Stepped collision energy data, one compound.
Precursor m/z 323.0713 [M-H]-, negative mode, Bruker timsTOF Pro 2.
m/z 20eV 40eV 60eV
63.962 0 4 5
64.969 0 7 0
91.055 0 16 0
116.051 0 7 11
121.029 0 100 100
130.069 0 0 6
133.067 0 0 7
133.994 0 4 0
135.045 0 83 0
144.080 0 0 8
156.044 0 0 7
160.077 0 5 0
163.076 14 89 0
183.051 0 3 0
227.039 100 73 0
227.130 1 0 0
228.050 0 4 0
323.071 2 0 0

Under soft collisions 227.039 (C10H11O4S-) leads; under hard collisions 121.029 (C7H5O2-) leads.
Peak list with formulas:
227.039 C10H11O4S-; 163.076 C10H11O2-; 121.029 C7H5O2-
Deduce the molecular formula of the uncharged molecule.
C14H16N2O5S
Tentative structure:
Cc1oncc1NS(=O)(=O)c1cc(C(=O)O)ccc1C(C)C
